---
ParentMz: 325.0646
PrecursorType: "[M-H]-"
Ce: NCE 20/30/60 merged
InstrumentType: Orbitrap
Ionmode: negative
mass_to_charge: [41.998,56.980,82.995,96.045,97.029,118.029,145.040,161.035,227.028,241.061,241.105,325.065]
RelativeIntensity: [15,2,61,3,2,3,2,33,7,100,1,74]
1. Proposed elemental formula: C17H14N2O3S
2. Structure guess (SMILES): O=C(Nc1ccccc1C(=O)NCc1ccco1)c1cccs1
